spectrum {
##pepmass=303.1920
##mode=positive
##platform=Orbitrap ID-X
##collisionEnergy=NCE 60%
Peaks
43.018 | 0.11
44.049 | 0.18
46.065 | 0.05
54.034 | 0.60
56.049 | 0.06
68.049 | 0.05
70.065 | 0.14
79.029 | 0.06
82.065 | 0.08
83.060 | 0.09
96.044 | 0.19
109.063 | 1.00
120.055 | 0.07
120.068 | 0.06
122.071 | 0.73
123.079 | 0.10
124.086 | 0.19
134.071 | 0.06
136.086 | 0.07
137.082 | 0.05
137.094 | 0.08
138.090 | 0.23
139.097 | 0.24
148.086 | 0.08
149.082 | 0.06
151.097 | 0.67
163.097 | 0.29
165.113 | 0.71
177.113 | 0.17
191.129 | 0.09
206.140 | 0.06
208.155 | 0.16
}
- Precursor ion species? [M+H]+
- MolecularFormula: C15H22N6O
- What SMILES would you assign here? Cc1oncc1CN1CCN(c2ccc(N(C)C)nn2)CC1
